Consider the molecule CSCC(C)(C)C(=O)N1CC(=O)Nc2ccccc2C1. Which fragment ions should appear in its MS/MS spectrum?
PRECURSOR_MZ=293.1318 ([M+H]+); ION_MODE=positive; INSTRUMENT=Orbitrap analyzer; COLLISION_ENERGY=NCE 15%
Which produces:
major, >30%:
103.058 [C5H11S+],106.065 [C7H8N+]
moderate, 5-30%:
131.053 [C6H11OS+]
minor, <5%:
293.134 [C15H21N2O2S+]
